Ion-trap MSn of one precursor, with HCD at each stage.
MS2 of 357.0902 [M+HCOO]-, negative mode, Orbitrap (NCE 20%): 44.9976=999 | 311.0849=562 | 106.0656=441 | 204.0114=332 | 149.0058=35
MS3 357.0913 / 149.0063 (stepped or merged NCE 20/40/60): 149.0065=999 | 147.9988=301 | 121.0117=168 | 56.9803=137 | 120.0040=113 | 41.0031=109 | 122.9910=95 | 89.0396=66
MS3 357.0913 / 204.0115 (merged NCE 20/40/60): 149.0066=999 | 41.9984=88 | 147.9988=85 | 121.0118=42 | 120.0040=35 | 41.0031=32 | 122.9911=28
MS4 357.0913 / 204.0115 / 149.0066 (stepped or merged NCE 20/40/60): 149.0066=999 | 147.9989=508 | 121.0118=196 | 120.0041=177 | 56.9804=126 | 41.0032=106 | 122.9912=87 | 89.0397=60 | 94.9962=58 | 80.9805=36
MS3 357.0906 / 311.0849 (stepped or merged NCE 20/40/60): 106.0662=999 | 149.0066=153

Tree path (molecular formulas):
C18H17N2O4S-, minus C10H12N2O3 gives C8H5OS-
C18H17N2O4S-, minus C8H11NO2 gives C10H6NO2S-, minus C2HNO gives C8H5OS-
C18H17N2O4S-, minus CH2O2 gives C17H15N2O2S-
- State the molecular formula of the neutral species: C17H16N2O2S
- Structure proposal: Cc1ccccc1NC(=O)NCc1cc(-c2ccoc2)cs1
